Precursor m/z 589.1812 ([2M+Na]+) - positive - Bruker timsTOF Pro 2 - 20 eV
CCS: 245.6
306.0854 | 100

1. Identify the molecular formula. C15H13N3O3
2. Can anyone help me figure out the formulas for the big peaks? 306.0854 C15H13N3NaO3+
